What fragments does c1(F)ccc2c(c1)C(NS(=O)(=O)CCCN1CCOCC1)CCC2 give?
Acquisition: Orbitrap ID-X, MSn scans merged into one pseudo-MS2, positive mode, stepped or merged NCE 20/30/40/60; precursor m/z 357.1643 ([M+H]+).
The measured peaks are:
149.076 (100), 209.096 (72), 192.069 (70), 109.045 (64), 100.076 (60), 83.029 (18), 357.165 (16), 122.027 (14), 56.049 (10), 57.013 (9), 70.065 (8), 134.053 (7), 126.091 (7), 133.045 (7), 128.062 (6), 63.023 (4)
